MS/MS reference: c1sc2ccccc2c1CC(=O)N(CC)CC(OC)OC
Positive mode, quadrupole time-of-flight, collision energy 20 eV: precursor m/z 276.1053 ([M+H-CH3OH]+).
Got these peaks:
102.0918 49 C5H12NO+
147.0268 28 C9H7S+
173.0424 4
175.0218 2 C10H7OS+
177.0371 3 C10H9OS+
203.0529 4 C12H11OS+
216.0844 21 C13H14NS+
276.1057 100 C15H18NO2S+
